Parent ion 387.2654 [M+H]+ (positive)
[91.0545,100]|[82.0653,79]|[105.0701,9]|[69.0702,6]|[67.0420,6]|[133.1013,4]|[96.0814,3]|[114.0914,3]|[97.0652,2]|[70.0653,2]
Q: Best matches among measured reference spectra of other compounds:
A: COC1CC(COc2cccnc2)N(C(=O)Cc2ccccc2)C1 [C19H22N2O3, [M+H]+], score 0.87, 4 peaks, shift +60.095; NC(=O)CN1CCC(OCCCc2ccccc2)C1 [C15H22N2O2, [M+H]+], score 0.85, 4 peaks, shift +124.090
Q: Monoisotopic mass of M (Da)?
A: 386.2569
Q: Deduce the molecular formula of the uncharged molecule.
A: C23H34N2O3
Q: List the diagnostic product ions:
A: 91.0545 = benzyl/tropylium, 70.0653 = pyrrolinium (proline/pyrrolidine immonium)
Q: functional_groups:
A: amide, alcohol, benzene ring, pyrrolidine
Q: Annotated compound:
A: N-{[3-hydroxy-1-(4-methyl-3-phenylpentanoyl)pyrrolidin-3-yl]methyl}-1-methylcyclobutane-1-carboxamide
Q: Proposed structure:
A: CC(C)C(CC(=O)N1CCC(O)(CNC(=O)C2(C)CCC2)C1)c1ccccc1
Q: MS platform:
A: Bruker timsTOF Pro 2
Q: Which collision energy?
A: 60 eV
Q: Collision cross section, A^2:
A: 199.2
